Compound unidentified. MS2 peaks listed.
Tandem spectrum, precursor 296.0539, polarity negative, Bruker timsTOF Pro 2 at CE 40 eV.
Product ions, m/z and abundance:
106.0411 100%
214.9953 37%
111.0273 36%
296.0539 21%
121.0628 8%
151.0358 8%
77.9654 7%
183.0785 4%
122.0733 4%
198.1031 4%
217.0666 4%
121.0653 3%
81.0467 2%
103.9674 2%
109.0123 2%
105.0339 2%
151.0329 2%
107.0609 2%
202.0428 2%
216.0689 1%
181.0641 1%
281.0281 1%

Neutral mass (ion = [M-H]-): 296.0539 + 1.0073 = 297.0612 Da.
Formula: C12H15N3O2S2, +2.0 ppm, RDBE 7 (one of 51 candidates at 10 ppm).
Which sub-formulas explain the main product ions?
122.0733 C6H8N3-, loss of C6H6O2S2
121.0628 C6H7N3-, loss of C6H7O2S2
111.0273 C6H7S-, loss of C6H7N3O2S
106.0411 C5H4N3-, loss of C7H10O2S2
77.9654 NO2S-, loss of C12H14N2S
Possible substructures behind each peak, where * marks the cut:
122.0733 *Nc1nc(C)cc(C)n1
121.0628 *Nc1nc(C)cc(C)n1
111.0273 *c1ccc(CC)s1
77.9654 *NS(*)(=O)=O
It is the C12H15N3O2S2 compound drawn as c1(C)cc(C)nc(NS(=O)(=O)c2ccc(CC)s2)n1.
